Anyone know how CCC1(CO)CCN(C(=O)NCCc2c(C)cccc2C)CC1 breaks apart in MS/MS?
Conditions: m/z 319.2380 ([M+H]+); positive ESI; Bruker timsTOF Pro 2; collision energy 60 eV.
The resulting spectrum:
79.054:206 84.081:816 91.054:616 105.070:999 115.055:361 116.062:209 117.069:402 118.077:294 126.128:419 131.086:620 133.101:744 144.139:267
CCS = 176.9
